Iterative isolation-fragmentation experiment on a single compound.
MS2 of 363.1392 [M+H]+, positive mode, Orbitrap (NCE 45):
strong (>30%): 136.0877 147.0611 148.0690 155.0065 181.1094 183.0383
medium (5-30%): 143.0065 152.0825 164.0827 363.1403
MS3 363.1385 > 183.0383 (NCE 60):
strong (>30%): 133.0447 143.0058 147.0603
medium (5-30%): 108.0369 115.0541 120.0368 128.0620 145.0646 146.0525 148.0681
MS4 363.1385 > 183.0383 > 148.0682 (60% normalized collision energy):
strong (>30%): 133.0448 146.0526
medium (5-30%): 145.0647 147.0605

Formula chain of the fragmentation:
C18H21ClFN4O+ -(C8H12N4O)-> C10H9ClF+ -(Cl)-> C10H9F+
{"formula": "C18H20ClFN4O", "smiles": "Cc1nnc2n1CC(C(=O)NCC1(c3ccc(F)cc3Cl)CC1)CC2"}
